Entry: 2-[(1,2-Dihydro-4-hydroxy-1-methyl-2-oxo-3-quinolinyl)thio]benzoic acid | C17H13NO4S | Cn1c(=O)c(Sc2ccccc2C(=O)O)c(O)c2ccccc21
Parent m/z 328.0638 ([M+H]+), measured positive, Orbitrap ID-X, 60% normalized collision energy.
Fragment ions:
134.0598: I = 100 C8H8NO+ | 177.0006: I = 57 C9H5O2S+ | 106.0648: I = 21 | 174.0550: I = 15 C10H8NO2+ | 137.0053: I = 11 C7H5OS+ | 91.0539: I = 10 | 116.0492: I = 9 C8H6N+ | 121.0104: I = 6 C7H5S+
